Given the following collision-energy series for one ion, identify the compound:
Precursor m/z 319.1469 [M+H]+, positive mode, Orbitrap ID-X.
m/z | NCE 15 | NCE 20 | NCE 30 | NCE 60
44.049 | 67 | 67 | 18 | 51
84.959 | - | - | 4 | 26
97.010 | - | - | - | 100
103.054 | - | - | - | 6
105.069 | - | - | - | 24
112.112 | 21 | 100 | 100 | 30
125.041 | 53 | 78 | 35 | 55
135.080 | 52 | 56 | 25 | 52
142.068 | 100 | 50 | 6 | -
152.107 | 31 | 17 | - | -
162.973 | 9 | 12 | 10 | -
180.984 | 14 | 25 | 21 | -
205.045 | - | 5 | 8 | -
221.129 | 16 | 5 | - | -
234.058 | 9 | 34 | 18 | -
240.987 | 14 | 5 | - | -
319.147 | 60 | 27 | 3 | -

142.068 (C7H12NS+) dominates at low energy and 97.010 (C5H5S+) at high energy.
fragments: 221.129 C12H17N2O2+, 152.107 C9H14NO+, 142.068 C7H12NS+, 135.080 C9H11O+, 125.041 C7H9S+, 105.069 C8H9+, 97.010 C5H5S+, 44.049 C2H6N+
formula: C17H22N2O2S
smiles: COc1ccc(CCNC(=O)NC(C)Cc2cccs2)cc1
